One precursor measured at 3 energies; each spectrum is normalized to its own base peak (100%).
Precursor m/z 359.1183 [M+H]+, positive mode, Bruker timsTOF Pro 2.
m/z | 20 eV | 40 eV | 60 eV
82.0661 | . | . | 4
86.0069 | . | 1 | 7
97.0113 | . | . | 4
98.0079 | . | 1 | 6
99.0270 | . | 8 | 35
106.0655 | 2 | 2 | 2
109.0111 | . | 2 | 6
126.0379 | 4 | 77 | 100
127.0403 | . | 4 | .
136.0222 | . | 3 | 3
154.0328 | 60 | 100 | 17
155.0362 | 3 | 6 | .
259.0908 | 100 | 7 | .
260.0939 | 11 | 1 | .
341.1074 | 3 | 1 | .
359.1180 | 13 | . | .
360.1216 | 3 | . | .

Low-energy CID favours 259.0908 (C14H15N2OS+), whereas high-energy CID favours 126.0379 (C6H8NS+).
Assign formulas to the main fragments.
259.0908 C14H15N2OS+; 154.0328 C7H8NOS+; 126.0379 C6H8NS+
Anyone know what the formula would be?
C17H18N4O3S
Predicted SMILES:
C(C)(C)c1scnc1C(=O)Nc1ccc(CN2C(=O)CNC2=O)cc1
